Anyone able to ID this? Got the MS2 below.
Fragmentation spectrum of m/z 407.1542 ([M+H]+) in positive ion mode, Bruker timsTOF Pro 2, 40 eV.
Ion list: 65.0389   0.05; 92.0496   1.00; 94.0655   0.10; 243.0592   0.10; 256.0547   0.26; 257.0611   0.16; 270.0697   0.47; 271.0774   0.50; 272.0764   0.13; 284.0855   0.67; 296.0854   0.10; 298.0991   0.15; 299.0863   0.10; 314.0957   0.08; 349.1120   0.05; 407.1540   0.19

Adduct [M+H]+ -> M = 407.1542 - 1.0073 = 406.1469 Da
163 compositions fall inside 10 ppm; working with C22H22N4O2S (+1.4 ppm; RDBE 14).
Reading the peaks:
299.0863 C16H15N2O2S+, loss of C6H8N2
284.0855 C15H14N3OS+, loss of C7H9NO
270.0697 C14H12N3OS+, loss of C8H11NO
256.0547 C13H10N3OS+, loss of C9H13NO
243.0592 C13H11N2OS+, loss of C9H12N2O
94.0655 C6H8N+, loss of C16H15N3O2S
92.0496 C6H6N+, loss of C16H17N3O2S
Substructure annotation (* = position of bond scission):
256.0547 *N(*)c1ncnc2scc(-c3ccc(OC)cc3)c12
243.0592 *c1ncnc2scc(-c3ccc(OC)cc3)c12
94.0655 *Cc1cccnc1
92.0496 *Cc1cccnc1
Candidate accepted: COc1ccc(-c2csc3ncnc(N(CCCO)Cc4cccnc4)c23)cc1, C22H22N4O2S.
